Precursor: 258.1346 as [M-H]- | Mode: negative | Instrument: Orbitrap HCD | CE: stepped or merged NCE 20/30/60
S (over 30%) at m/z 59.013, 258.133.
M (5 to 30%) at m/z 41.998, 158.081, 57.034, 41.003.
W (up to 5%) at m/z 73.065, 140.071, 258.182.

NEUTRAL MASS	259.1420
CANDIDATE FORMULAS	C12H21NO5 (-0.4 ppm), C8H17F4N5 (-0.5 ppm), C13H25NS2 (-3.7 ppm), C13H22FNOS (+4.9 ppm)
FORMULA	C12H21NO5
DIAGNOSTIC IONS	41.998 = cyanate
GROUPS	carboxylic acid, alcohol, carbamate, piperidine
SMILES	C1CN(C(=O)OC(C)(C)C)CCC1(O)CC(=O)O
